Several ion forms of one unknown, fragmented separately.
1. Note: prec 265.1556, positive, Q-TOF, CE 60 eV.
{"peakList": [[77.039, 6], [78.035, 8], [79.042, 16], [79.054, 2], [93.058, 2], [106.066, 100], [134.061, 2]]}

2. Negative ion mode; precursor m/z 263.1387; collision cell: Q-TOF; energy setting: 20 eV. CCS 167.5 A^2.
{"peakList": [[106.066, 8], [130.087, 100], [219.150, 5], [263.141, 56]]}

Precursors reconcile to 264.1483 from 265.1556 as [M+H]+; 264.1460 from 263.1387 as [M-H]-.
formula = C14H20N2O3
fragments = from the [M-H]- precursor, 219.150 C13H19N2O-, 130.087 C6H12NO2-, 106.066 C7H8N-
smiles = CCC(C)C(NC(=O)C(C)c1cccnc1)C(=O)O
